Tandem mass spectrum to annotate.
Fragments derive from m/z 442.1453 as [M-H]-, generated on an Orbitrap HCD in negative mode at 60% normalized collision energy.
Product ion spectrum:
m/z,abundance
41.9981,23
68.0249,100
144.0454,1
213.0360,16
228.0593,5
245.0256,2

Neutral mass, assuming [M-H]-: 442.1453 + 1.0073 = 443.1526 Da.
Accurate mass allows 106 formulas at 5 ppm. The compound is C23H21N7OS (-0.6 ppm, 17 rings plus double bonds).
Major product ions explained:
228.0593 C12H10N3S-, loss of C11H10N4O
68.0249 C2H2N3-, loss of C21H18N4OS
41.9981 CNO-, loss of C22H20N6S; cyanate
Substructure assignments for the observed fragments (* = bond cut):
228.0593 *c1cc(-c2cccs2)nc2c1c(C)nn2C
68.0249 *n1cncn1
With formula C23H21N7OS, the structure that explains the spectrum is Cc1nn(C)c2nc(-c3cccs3)cc(C(=O)NCc3ccccc3Cn3cncn3)c12.
